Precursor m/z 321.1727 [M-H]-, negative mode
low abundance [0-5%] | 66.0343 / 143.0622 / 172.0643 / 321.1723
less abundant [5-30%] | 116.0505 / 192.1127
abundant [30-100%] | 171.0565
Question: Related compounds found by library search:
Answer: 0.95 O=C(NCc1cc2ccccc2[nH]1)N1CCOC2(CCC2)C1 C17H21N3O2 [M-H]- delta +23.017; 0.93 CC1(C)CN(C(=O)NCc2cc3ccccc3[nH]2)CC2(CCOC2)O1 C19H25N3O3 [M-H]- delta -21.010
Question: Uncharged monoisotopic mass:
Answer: 322.1794
Question: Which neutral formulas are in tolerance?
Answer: C19H22N4O (+1.9 ppm), C17H27N2O2P (-3.2 ppm), C19H30S2 (+3.4 ppm), C14H28FN2O3P (-6.8 ppm), C12H27N4O4P (+9.3 ppm); 25 CHNOPSFCl formulas within 10 ppm
Question: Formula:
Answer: C19H22N4O
Question: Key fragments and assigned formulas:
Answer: 192.1127 C10H14N3O-, 171.0565 C10H7N2O-, 116.0505 C8H6N-
Question: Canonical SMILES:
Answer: O=C(NCc1cc2ccccc2[nH]1)N1CCC(n2cccc2)CC1
Question: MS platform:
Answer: Bruker timsTOF Pro 2
Question: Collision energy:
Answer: stepped 20/40/60 eV
Question: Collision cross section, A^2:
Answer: 184.4
